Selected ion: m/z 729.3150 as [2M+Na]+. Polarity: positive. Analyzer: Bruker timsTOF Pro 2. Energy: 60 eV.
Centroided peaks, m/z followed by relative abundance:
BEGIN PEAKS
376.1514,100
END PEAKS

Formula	C21H23NO4
Fragments	376.1514 C21H23NNaO4+
